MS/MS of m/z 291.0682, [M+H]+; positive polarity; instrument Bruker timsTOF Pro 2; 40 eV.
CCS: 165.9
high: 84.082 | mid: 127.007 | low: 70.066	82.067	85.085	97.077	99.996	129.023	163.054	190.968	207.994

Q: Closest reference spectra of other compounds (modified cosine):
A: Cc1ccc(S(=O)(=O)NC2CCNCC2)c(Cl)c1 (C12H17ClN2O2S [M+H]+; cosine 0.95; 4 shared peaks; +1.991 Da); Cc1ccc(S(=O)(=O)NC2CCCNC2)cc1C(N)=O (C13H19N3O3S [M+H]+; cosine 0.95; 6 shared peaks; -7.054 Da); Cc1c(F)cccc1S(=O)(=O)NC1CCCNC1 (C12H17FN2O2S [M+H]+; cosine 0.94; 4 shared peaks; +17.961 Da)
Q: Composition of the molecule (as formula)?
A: C10H15ClN4O2S
Q: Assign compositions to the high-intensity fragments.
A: 190.968 C5H4ClN2O2S+, 84.082 C5H10N+, 82.067 C5H8N+
Q: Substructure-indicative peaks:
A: 84.082 = tetrahydropyridinium (piperidine type)
Q: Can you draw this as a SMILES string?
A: Nc1ncc(Cl)cc1S(=O)(=O)NC1CCCNC1
Q: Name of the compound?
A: 2-amino-5-chloro-N-(piperidin-3-yl)pyridine-3-sulfonamide
